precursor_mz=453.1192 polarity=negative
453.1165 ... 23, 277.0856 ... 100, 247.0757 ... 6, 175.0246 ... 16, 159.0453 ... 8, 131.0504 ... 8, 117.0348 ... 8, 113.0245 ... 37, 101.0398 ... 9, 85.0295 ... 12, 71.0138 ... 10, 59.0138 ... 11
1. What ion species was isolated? [M-H]-
2. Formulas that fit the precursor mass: C24H22O9 (+0.2 ppm), C17H20ClFN8O4 (-3.4 ppm), C23H25F3O2S2 (+3.7 ppm), C13H24F2N2O13 (+4.0 ppm), C18H24F2O11 (-4.8 ppm); 168 CHNOPSFCl formulas within 5 ppm
3. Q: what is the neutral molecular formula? C24H22O9
4. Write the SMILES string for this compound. O=C(O)C1OC(Oc2c(-c3ccccc3)cc(O)c(-c3ccccc3)c2O)C(O)C(O)C1O
5. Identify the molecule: Echoside C
6. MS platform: Orbitrap ID-X
7. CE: stepped or merged NCE 20/30/60
